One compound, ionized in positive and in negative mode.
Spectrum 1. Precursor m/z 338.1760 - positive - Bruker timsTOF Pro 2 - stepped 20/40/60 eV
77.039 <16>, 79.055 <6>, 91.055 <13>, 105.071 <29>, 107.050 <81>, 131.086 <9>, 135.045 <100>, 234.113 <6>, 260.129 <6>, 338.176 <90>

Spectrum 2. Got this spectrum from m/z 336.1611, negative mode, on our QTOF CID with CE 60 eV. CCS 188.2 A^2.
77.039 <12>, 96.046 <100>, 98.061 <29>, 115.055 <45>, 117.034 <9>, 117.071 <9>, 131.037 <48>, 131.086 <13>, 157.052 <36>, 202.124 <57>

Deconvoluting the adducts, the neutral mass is 337.1687 from 338.1760 as [M+H]+; 337.1684 from 336.1611 as [M-H]-.
1. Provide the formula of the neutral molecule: C21H23NO3
2. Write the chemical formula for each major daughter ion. from the [M+H]+ precursor, 135.045 C8H7O2+, 107.050 C7H7O+, 105.071 C8H9+, 91.055 C7H7+, 77.039 C6H5+
3. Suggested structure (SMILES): CN(Cc1ccc(C(=O)O)cc1)C(=O)CC1CC(c2ccccc2)C1
